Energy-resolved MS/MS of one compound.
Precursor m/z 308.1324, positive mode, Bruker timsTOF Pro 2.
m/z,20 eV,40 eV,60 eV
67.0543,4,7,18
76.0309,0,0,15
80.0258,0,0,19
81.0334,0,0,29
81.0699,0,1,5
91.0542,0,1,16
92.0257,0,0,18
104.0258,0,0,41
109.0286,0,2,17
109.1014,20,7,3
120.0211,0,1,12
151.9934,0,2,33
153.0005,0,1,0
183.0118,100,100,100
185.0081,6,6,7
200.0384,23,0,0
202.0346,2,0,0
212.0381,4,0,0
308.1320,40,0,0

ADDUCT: [M+H]+
FRAGMENTS: 200.0384 C8H10NO3S+, 183.0118 C8H7O3S+, 151.9934 C7H4O2S+, 109.1014 C8H13+, 104.0258 C7H4O+, 92.0257 C6H4O+, 91.0542 C7H7+, 81.0334 C5H5O+
FORMULA: C16H21NO3S
SMILES: O=C(NCCC1=CCCCC1)c1ccccc1S(C)(=O)=O
